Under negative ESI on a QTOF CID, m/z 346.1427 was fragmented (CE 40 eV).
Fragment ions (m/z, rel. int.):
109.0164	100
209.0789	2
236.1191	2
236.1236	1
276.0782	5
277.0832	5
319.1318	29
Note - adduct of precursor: [M-H]-
Candidate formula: C18H17N7O
Tentative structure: n1cc2c(C(=O)Nc3nnc[nH]3)cc(-c3ccccc3)nc2n1C(C)C
